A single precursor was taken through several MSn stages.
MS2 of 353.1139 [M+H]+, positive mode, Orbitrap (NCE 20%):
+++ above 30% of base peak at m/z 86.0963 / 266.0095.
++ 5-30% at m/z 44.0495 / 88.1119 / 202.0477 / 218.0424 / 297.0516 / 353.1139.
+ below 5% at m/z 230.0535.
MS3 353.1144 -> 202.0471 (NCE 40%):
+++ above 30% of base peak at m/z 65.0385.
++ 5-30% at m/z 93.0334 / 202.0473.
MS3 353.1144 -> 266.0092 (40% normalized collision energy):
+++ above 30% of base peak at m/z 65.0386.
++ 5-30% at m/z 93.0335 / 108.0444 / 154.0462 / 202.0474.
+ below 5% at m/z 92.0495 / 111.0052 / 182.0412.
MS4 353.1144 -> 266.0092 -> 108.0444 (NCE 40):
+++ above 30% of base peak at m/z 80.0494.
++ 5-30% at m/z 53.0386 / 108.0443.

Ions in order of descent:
C14H20F3N2O3S+ -(C5H13NO2S)-> C9H7F3NO+
C14H20F3N2O3S+ -(C5H13N)-> C9H7F3NO3S+
FORMULA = C14H19F3N2O3S
SMILES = CCCCN(C)S(=O)(=O)c1ccc(NC(=O)CC(F)(F)F)cc1
